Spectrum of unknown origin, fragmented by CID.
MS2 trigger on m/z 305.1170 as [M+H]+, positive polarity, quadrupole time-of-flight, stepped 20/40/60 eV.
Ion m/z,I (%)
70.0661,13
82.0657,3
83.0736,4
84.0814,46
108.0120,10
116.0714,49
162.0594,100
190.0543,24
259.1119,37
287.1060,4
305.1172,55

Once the [M+H]+ adduct is accounted for, M = 305.1170 - 1.0073 = 304.1097 Da.
Considering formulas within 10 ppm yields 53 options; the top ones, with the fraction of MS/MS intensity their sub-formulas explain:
C10H14F2N6O3 +0.6 ppm, 100%
C12H20N2O5S +1.4 ppm, 100%
C14H17N4O2P +2.7 ppm, 100%
Peak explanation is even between C12H20N2O5S and C10H14F2N6O3. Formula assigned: C12H20N2O5S (+1.4 ppm, RDBE 4).
Working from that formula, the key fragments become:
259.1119 C11H19N2O3S+, loss of formic acid (or H2O + CO) (CH2O2)
190.0543 C7H12NO3S+, loss of C5H9NO2
162.0594 C6H12NO2S+, loss of C6H9NO3
116.0714 C5H10NO2+, loss of C7H11NO3S
108.0120 C2H6NO2S+, loss of C10H15NO3
84.0814 C5H10N+, loss of C7H11NO5S; tetrahydropyridinium (piperidine type)
70.0661 C4H8N+, loss of C8H13NO5S; pyrrolinium (proline/pyrrolidine immonium)
Identity: 1-(1-methanesulfonylpiperidine-3-carbonyl)pyrrolidine-2-carboxylic acid, C12H20N2O5S, structure CS(=O)(=O)N1CCCC(C(=O)N2CCCC2C(=O)O)C1.
